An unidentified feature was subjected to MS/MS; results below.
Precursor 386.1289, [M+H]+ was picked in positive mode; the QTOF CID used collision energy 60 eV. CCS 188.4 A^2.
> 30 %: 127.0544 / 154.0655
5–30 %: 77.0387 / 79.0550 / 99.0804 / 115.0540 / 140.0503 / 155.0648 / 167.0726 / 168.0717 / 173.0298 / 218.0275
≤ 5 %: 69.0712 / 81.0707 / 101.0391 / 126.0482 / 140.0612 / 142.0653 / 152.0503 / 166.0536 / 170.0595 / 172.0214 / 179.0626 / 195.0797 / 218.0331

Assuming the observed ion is [M+H]+, M is 386.1289 - 1.0073 = 385.1216 Da.
Accurate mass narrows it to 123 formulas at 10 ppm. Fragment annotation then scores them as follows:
C15H20FN5O4S -1.0 ppm, 100%
C13H14F3N9O2 -1.6 ppm, 100%
C18H19N5O3S +2.0 ppm, 100%
Fragments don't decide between C18H19N5O3S and C13H14F3N9O2 here. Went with C18H19N5O3S (+2.0 ppm, RDBE 12).
So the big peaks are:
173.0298 C10H7NS+, loss of C8H13N4O3
154.0655 C11H8N+, loss of C7H12N4O3S
140.0503 C10H6N+, loss of C8H14N4O3S
127.0544 C10H7+, loss of C8H13N5O3S
99.0804 C6H11O+, loss of C12H9N5O2S
Result: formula C18H19N5O3S, SMILES O=S1(=O)c2cccc3cccc(c23)N1Cc1nnnn1CC1CCOCC1
